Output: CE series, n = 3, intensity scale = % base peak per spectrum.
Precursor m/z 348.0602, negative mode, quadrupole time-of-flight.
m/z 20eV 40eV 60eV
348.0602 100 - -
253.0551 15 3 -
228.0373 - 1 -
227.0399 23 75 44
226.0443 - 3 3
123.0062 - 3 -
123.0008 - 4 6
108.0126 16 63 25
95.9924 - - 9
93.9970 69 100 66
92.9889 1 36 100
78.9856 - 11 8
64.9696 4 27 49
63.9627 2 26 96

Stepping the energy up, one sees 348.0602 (C14H14N5O2S2-) lose its lead to 92.9889 (CH3NO2S-).
Question: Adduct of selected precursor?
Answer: [M-H]-
Question: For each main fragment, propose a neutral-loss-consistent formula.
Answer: 253.0551 C13H9N4S-, 227.0399 C11H7N4S-, 108.0126 C2H6NO2S-, 93.9970 CH4NO2S-, 92.9889 CH3NO2S-, 78.9856 CH3O2S-, 64.9696 HO2S-, 63.9627 O2S-
Question: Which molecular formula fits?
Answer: C14H15N5O2S2
Question: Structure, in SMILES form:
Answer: CNS(=O)(=O)CCNc1nc(-c2ccccn2)nc2sccc12
